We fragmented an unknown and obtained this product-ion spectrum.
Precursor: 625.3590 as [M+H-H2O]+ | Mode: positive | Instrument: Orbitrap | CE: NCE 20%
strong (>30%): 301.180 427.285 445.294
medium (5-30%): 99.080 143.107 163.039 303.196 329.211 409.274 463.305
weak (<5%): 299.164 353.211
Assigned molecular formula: C33H54O12
SMILES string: OC(C)(C(O)CCC(C)(C)OC1OC(CO)C(O)C(O)C1O)C1CCC2(O)C3=CC(=O)C4CC(O)C(O)CC4(C)C3CCC12C
